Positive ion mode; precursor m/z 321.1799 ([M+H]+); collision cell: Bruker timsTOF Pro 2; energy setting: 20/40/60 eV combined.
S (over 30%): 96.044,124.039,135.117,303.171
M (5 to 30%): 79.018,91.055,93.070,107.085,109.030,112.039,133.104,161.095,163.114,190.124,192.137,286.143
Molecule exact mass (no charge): 320.1736. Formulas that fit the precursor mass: C17H24N2O4 (-3.1 ppm), C14H25FN2O5 (-6.6 ppm), C18H20N6 (-7.2 ppm), C16H29ClO4 (-8.8 ppm); 27 CHNOPSFCl formulas within 10 ppm. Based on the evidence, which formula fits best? C17H24N2O4. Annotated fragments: 303.171 C17H23N2O3+; 286.143 C17H20NO3+; 192.137 C12H18NO+; 135.117 C10H15+; 124.039 C6H6NO2+; 109.030 C6H5O2+; 96.044 C5H6NO+; 79.018 C5H3O+. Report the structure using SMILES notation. NC(=O)c1ccc(CNC(=O)C2CC(O)(C3CCCCC3)C2)o1. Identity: 5-{[(3-cyclohexyl-3-hydroxycyclobutyl)formamido]methyl}furan-2-carboxamide.
